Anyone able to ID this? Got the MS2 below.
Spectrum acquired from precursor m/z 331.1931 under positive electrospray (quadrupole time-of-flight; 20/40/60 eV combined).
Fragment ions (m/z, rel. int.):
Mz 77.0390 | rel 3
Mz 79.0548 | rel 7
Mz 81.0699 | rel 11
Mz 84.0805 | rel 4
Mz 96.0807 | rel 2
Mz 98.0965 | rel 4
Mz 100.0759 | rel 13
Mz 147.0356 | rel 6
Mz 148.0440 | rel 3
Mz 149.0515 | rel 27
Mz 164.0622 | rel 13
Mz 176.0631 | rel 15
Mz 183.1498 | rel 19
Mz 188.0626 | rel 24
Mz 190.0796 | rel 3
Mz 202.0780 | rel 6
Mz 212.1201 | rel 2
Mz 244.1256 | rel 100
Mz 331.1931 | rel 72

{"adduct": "[M+H]+", "formula": "C18H23FN4O", "smiles": "Fc1cccc2ncnc(N3CCCCC3CN3CCOCC3)c12"}
